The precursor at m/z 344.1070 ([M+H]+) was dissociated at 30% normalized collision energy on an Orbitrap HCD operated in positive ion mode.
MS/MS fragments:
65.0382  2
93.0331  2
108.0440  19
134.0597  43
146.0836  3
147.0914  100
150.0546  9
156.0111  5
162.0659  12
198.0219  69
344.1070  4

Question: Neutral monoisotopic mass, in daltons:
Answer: 343.0991
Question: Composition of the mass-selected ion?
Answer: C17H18N3O3S+
Question: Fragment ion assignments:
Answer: 198.0219 C8H8NO3S+; 156.0111 C6H6NO2S+; 147.0914 C9H11N2+; 134.0597 C8H8NO+
Question: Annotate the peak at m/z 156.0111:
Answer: C6H6NO2S+
Question: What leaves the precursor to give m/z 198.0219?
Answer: C9H10N2
Question: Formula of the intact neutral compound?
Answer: C17H17N3O3S
Question: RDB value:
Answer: 11
Question: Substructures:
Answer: amide; benzene ring; imidazole
Question: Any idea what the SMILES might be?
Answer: c1nc2cc(C)c(C)cc2n1S(=O)(=O)c1ccc(NC(C)=O)cc1
